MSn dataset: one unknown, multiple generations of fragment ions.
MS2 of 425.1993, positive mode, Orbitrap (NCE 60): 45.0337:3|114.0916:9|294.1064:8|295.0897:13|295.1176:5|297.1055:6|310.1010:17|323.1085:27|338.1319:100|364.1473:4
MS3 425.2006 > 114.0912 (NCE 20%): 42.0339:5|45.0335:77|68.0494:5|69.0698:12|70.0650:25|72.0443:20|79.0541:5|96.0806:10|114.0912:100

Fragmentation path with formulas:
C23H29N4O2S+ -(C17H17N3OS)-> C6H12NO+
Anyone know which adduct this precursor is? [M+H]+. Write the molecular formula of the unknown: C23H28N4O2S. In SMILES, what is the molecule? C1CCCc2sc3nc(-c4ccc(OC)cc4)nc(N4CCN(CCO)CC4)c3c21.
